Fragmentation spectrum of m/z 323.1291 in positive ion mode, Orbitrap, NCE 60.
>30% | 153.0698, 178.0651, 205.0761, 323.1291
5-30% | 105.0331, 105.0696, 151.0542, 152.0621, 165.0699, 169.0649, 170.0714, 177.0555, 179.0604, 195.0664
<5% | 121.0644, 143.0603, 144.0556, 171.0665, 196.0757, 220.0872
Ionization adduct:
[M+H]+
What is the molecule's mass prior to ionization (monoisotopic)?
322.1218
Annotated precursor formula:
C21H15N4+
Major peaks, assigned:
195.0664 C11H7N4+
Which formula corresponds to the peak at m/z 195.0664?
C11H7N4+
Precursor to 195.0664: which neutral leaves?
C10H8
Neutral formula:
C21H14N4
Unsaturation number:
17
Groups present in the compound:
benzene ring; pyrimidine
Proposed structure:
c1ccc(-c2nc3nccc(-c4cccc5ccccc45)n3n2)cc1
